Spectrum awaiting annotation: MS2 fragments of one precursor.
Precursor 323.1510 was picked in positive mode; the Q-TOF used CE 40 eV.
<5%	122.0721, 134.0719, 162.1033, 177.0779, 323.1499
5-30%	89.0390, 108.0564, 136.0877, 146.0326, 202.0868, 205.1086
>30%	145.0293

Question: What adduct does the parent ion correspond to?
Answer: [M+H]+
Question: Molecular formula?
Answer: C18H18N4O2
Question: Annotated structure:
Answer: O=C(c1cc2ccccc2o1)N1CCCN(c2cccnn2)CC1
Question: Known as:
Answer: 1-(1-benzofuran-2-carbonyl)-4-(pyridazin-3-yl)-1,4-diazepane
